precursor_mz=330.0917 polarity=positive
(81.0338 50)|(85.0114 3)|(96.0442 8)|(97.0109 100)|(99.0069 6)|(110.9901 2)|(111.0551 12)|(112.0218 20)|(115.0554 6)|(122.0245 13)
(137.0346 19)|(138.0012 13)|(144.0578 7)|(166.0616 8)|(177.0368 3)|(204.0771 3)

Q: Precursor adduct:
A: [M+H]+
Q: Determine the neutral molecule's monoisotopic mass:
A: 329.0834
Q: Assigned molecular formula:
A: C16H15N3O3S
Q: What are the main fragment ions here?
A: 166.0616 C7H8N3O2+, 138.0012 C6H4NOS+, 137.0346 C6H5N2O2+, 122.0245 C6H4NO2+, 112.0218 C5H6NS+, 111.0551 C5H7N2O+, 97.0109 C5H5S+, 81.0338 C5H5O+
Q: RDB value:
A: 11
Q: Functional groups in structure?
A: amide, furan, thiophene
Q: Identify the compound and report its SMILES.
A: Cn1nc(C(=O)N(Cc2ccco2)Cc2cccs2)ccc1=O
Q: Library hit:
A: N-[(furan-2-yl)methyl]-1-methyl-6-oxo-N-[(thiophen-2-yl)methyl]-1,6-dihydropyridazine-3-carboxamide
Q: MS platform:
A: Bruker timsTOF Pro 2
Q: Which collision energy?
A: 40 eV
Q: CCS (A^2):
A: 175.2
